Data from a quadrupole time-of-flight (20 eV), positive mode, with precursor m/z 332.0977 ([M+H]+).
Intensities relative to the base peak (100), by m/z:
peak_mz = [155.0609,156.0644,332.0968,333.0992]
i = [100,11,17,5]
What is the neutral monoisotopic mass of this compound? 331.0892. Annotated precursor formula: C18H14N5S+. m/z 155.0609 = C10H7N2+. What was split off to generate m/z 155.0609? C8H7N3S. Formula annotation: C18H13N5S. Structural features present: nitrile; thioether; benzene ring; pyridine. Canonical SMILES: c1(-c2ccccc2)nnc(SCc2cn3ccccc3c2C#N)[nH]1.
